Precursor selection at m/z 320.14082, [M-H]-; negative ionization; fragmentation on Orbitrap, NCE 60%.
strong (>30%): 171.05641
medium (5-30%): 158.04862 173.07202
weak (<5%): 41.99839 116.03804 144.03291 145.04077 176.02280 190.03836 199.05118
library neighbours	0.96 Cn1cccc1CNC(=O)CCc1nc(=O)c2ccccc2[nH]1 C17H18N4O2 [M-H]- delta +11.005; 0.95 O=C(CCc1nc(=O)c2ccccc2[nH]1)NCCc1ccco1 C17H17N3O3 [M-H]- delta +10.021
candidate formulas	C13H24ClF4NO (-0.5 ppm), C19H19N3O2 (+1.2 ppm), C9H17F2N9O2 (+2.4 ppm), C17H24NO3P (-4.0 ppm), C18H24ClNO2 (-4.5 ppm); 18 CHNOPSFCl formulas within 5 ppm
formula	C19H19N3O2
precursor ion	C19H18N3O2-
rdbe	12
class	Organoheterocyclic compounds > Diazanaphthalenes > Benzodiazines
smiles	c1ccc2nc(CCC(=O)NC(C)c3ccccc3)[nH]c(=O)c2c1
